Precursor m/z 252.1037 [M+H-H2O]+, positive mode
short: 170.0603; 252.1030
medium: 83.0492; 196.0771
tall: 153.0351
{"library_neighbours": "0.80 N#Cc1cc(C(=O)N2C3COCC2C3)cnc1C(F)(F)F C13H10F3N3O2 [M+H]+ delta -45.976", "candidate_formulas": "C10H17F2NO5 (-1.8 ppm), C13H16FNO4 (+2.4 ppm), C8H20ClN5OS (-2.7 ppm), C13H19NO3S (-5.9 ppm), C7H17FN5O3P (+6.3 ppm); 19 CHNOPSFCl formulas within 10 ppm", "formula": "C13H16FNO4", "groups": "carboxylic acid, amide, methoxy, benzene ring, aryl fluoride", "smiles": "COc1ccc(C(=O)NC(C)C(C)C(=O)O)c(F)c1", "instrument": "Bruker timsTOF Pro 2", "collision_energy": "20 eV", "ccs": "150.6"}
